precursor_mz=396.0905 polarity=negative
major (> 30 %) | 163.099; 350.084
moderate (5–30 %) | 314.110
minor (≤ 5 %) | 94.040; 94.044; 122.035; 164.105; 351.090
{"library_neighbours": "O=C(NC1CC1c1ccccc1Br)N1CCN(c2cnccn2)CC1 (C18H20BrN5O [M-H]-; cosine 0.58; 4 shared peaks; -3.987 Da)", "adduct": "[M+HCOO]-", "neutral_mass": "351.0921", "formula": "C15H18ClN5OS", "fragments": "350.084 C15H17ClN5OS-; 314.110 C15H16N5OS-; 163.099 C8H11N4-", "neutral_losses": "CH2O2 (formic acid from the adduct) to 350.084", "smiles": "C1CN(c2cnccn2)CCN1C(=O)NCCc1ccc(Cl)s1", "name": "N-[2-(5-chlorothiophen-2-yl)ethyl]-4-(pyrazin-2-yl)piperazine-1-carboxamide", "instrument": "Bruker timsTOF Pro 2", "collision_energy": "20 eV", "ccs": "195.1"}
